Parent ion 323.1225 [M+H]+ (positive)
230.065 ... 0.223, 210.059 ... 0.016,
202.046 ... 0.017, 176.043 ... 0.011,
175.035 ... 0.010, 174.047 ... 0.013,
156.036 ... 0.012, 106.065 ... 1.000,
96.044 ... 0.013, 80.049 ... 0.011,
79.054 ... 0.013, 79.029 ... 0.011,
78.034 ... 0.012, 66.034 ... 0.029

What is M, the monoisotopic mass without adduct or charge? 322.1154. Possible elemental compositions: C7H21F2N6O2PS (0.0 ppm), C14H13F3N6 (-0.5 ppm), C11H14N8O4 (+4.4 ppm); 29 CHNOPSFCl formulas within 5 ppm. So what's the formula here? C14H13F3N6. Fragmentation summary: 230.065 C8H7F3N5+; 106.065 C7H8N+. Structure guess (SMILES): c1cc(N(C)CCc2ccncc2)nn2c(C(F)(F)F)nnc12. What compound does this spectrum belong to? N-methyl-N-[2-(pyridin-4-yl)ethyl]-3-(trifluoromethyl)-[1,2,4]triazolo[4,3-b]pyridazin-6-amine. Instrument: Orbitrap ID-X. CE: NCE 60%.
